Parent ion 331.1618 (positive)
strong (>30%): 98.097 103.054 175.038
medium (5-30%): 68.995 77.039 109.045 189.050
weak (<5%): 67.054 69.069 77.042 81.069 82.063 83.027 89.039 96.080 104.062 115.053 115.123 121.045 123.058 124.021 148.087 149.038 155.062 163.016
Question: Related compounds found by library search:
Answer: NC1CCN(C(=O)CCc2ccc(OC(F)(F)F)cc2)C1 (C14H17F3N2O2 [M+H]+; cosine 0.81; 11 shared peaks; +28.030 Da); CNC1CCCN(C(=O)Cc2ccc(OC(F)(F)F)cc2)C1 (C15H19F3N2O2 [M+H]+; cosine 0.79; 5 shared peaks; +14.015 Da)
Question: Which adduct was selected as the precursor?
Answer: [M+H]+
Question: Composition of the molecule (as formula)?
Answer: C16H21F3N2O2
Question: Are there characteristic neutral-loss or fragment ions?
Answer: 77.039 = phenyl
Question: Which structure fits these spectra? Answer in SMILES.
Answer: CC1CC(N)CCN1C(=O)CCc1ccc(OC(F)(F)F)cc1
Question: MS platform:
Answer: Bruker timsTOF Pro 2
Question: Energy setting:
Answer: 60 eV
Question: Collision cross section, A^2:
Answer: 170.2
